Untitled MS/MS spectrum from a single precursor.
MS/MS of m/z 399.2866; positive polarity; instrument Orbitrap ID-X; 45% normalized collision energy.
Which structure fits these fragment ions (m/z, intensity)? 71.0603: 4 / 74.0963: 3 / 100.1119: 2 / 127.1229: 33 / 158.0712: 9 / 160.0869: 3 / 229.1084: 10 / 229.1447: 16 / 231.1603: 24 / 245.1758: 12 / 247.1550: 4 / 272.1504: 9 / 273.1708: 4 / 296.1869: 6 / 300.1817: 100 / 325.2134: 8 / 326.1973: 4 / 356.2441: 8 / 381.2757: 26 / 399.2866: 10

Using [M+H]+, the arithmetic 399.2866 - 1.0073 gives 398.2793 Da for M.
Neutral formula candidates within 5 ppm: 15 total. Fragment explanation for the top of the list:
C22H34N6O -0.2 ppm, 100%
C18H39FN2O6 +0.3 ppm, 62%
C14H36ClFN10 -0.9 ppm, 62%
C14H38N8O3S +1.4 ppm, 70%
C22H34N6O was retained as the molecular formula: -0.2 ppm, RDBE 9, best fragment agreement.
Fragment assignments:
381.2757 C22H33N6+, loss of water (H2O)
300.1817 C16H22N5O+, loss of C6H13N
231.1603 C13H19N4+, loss of C9H16N2O
229.1447 C13H17N4+, loss of C9H18N2O
229.1084 C12H13N4O+, loss of C10H22N2
158.0712 C9H8N3+, loss of C13H27N3O
127.1229 C7H15N2+, loss of C15H20N4O
Fragments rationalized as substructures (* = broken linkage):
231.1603 *c1nc(N(CC)CC)c2c(C)cc(C)nc2n1
229.1447 *c1nc(N(CC)CC)c2c(C)cc(C)nc2n1
158.0712 *c1nc(*)c2c(C)cc(C)nc2n1
Top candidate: N,N-DIETHYL-5,7-DIMETHYL-2-[4-(2-METHYLPROPYL)PIPERAZINE-1-CARBONYL]PYRIDO[2,3-D]PYRIMIDIN-4-AMINE, C22H34N6O, SMILES CCN(CC)c1nc(C(=O)N2CCN(CC(C)C)CC2)nc2nc(C)cc(C)c12
